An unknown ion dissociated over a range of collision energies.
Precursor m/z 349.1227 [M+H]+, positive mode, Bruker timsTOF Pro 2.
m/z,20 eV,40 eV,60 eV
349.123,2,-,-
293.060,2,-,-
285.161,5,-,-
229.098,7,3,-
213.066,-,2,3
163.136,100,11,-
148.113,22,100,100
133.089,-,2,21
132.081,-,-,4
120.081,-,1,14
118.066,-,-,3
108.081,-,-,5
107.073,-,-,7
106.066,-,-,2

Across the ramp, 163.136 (C11H17N+) is the base peak at the low end and 148.113 (C10H14N+) at the high end.
{"fragments": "163.136 C11H17N+, 148.113 C10H14N+", "formula": "C17H20N2O4S", "smiles": "CC(C)(C)c1ccc(N(C)S(=O)(=O)c2cc(C(=O)O)ccn2)cc1", "name": "2-[(4-tert-butylphenyl)(methyl)sulfamoyl]pyridine-4-carboxylic acid"}
